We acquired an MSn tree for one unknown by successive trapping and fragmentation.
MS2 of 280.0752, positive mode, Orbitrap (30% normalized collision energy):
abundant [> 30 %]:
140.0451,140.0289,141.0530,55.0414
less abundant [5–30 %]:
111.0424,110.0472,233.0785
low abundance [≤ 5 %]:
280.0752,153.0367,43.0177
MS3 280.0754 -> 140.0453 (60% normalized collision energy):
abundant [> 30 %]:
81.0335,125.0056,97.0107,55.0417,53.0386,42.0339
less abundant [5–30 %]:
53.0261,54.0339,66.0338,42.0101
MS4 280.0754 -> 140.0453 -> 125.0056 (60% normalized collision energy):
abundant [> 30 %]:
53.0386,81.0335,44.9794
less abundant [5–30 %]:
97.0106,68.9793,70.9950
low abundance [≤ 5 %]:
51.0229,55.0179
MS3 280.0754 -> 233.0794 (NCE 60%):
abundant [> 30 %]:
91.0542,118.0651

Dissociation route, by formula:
C12H14N3O3S+ -(C7H8OS)-> C5H6N3O2+
C12H14N3O3S+ -(CH3S)-> C11H11N3O3+
Adduct	[M+H]+
Formula	C12H13N3O3S
Class	Azoles / Imidazoles
Smiles	CSc1ccc(OCc2ncc([N+](=O)[O-])n2C)cc1
Name	Fexinidazole
